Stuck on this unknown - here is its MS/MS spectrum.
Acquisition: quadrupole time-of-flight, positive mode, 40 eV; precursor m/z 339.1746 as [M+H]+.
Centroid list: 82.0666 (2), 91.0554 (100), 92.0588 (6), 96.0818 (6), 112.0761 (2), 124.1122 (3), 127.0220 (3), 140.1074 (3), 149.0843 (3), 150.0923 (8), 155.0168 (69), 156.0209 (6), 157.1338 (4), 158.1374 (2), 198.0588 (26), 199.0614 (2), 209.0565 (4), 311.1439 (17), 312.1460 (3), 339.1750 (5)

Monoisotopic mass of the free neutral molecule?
338.1664
Formula, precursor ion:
C17H27N2O3S+
Ion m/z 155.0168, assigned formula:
C7H7O2S+
Formula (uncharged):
C17H26N2O3S
Which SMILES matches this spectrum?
CC1CN(Cc2cccc(S(=O)(=O)N(C)C)c2)CC2(CCC2)O1
